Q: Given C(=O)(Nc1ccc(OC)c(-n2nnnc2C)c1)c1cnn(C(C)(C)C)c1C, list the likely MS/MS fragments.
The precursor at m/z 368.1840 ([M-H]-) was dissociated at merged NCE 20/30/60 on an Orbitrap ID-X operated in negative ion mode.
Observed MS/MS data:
<mz>368.1840 353.1607 325.1549 284.1266 269.0919 268.0840 187.0875 187.0387 161.0593 160.0515 146.0356 145.0644 137.1081 124.0514 119.0249 81.0455</mz>
<intensity>100 18 21 11 9 22 13 9 12 67 11 15 18 14 52 24</intensity>
